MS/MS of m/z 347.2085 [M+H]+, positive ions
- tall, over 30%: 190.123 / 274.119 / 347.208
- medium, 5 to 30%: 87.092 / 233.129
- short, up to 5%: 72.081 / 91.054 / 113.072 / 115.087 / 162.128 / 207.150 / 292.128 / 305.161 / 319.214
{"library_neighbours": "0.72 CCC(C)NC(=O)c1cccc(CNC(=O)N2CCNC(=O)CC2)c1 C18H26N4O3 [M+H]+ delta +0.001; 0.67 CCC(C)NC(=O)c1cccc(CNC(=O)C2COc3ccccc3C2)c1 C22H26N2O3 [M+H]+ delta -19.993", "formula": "C18H26N4O3", "fragments": "274.119 C14H16N3O3+; 233.129 C13H17N2O2+; 190.123 C12H16NO+", "smiles": "CC(C)N(C)C(=O)c1ccc(CNC(=O)N2CCNC(=O)C2C)cc1", "instrument": "Bruker timsTOF Pro 2", "collision_energy": "20 eV", "ccs": "179.2"}
